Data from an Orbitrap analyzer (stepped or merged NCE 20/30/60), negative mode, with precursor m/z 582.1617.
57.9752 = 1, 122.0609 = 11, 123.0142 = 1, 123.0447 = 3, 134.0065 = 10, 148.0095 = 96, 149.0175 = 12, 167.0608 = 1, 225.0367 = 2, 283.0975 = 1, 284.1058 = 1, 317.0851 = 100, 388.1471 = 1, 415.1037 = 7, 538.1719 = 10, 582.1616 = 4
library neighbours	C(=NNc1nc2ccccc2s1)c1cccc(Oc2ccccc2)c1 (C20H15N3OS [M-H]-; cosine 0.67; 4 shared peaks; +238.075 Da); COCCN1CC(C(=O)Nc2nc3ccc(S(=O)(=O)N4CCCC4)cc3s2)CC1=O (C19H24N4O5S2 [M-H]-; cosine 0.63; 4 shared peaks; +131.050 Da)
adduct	[M-H]-
formula	C31H29N5O3S2
rdbe	20
groups	carboxylic acid; primary amine; benzene ring; thiazole
smiles	NCc1ccc(OCCCc2sc(-c3ccc4c(c3)C(=NNc3nc5ccccc5s3)CCC4)nc2C(=O)O)cc1
